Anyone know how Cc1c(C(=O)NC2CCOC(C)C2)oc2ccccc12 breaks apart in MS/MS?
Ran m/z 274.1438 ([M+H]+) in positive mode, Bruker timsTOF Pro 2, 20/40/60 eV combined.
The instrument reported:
77.039 0.14 C6H5+
81.070 0.10 C6H9+
103.054 0.28 C8H7+
131.050 0.04 C9H7O+
159.045 1.00 C10H7O2+
176.071 0.40 C10H10NO2+
232.098 0.15 C13H14NO3+
274.144 0.27 C16H20NO3+
CCS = 163.8
